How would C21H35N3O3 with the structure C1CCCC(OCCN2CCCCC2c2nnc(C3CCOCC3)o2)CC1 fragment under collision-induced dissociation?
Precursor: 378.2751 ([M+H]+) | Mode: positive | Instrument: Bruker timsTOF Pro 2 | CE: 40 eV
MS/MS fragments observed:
224.2020:100[C14H26NO+] 112.1129:18[C7H14N+] 128.1077:9[C7H14NO+]
